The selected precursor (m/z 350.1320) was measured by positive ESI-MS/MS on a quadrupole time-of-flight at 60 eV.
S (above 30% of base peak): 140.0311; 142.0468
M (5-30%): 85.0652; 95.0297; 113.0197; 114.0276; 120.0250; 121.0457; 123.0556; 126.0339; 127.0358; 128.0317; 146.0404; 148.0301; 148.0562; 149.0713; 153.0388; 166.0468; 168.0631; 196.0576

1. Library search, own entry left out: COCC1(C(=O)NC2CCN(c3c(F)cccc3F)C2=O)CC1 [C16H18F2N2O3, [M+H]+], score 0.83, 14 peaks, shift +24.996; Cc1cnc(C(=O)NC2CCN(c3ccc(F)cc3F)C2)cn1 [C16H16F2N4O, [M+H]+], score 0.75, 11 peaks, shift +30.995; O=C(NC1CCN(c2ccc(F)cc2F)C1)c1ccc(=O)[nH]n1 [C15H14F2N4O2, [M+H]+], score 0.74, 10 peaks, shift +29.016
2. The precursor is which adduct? [M+H]+
3. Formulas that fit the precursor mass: C17H17F2N3O3 (+2.7 ppm), C17H17F6N (-5.1 ppm), C10H14F3N9O2 (+7.1 ppm); 75 CHNOPSFCl formulas within 10 ppm
4. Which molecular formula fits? C17H17F2N3O3
5. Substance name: 1-(2,4-difluorophenyl)-4-[3-(1-methoxycyclobutyl)-1,2,4-oxadiazol-5-yl]pyrrolidin-2-one
6. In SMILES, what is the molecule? COC1(c2noc(C3CC(=O)N(c4ccc(F)cc4F)C3)n2)CCC1
